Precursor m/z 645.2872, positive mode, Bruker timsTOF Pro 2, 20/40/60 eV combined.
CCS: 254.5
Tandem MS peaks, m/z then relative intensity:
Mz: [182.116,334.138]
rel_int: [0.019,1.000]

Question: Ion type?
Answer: [2M+Na]+
Question: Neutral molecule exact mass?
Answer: 311.1481
Question: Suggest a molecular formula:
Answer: C14H21N3O5
Question: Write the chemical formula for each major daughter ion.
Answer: 334.138 C14H21N3NaO5+
Question: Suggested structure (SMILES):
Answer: CCOC(=O)C(C)(NC(=O)C(=O)Nc1cc(C)on1)C(C)C
Question: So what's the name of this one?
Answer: ethyl 2,3-dimethyl-2-{[(5-methyl-1,2-oxazol-3-yl)carbamoyl]formamido}butanoate
